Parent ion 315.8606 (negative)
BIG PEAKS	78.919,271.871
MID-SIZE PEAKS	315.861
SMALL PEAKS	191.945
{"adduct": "[M-H]-", "formula": "C9H5Br2NO2", "fragments": "271.871 C8H4Br2N-; 78.919 Br-", "neutral_losses": "CO2 (carbon dioxide) to 271.871", "diagnostic_ions": "78.919 = bromide", "class": "Organoheterocyclic compounds > Indoles and derivatives", "smiles": "O=C(O)c1c[nH]c2cc(Br)c(Br)cc12", "name": "5,6-dibromo-1H-indole-3-carboxylic Acid", "instrument": "Orbitrap ID-X, MSn scans merged into one pseudo-MS2", "collision_energy": "stepped or merged NCE 20/30/40/60"}
